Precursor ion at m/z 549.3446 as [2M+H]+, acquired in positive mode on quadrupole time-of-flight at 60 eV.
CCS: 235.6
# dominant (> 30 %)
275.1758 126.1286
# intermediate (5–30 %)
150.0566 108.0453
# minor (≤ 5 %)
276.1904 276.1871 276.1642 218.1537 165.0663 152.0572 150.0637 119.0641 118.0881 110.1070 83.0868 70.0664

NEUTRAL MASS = 274.1681
FORMULA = C16H22N2O2
FRAGMENTS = 275.1758 C16H23N2O2+, 150.0566 C8H8NO2+, 126.1286 C8H16N+, 108.0453 C6H6NO+
GROUPS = amide, pyridine, piperidine
SMILES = O=C(CCc1ccc(=O)[nH]c1)N1CCCC(C2CC2)C1
